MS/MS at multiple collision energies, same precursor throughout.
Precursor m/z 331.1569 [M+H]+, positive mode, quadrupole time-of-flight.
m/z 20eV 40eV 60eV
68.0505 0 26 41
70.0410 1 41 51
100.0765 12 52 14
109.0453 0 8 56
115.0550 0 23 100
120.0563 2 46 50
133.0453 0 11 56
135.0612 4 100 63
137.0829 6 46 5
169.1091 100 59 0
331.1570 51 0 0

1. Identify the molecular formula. C17H19FN4O2
2. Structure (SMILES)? COC1CC(c2ncn[nH]2)N(C(=O)CC=Cc2ccccc2F)C1
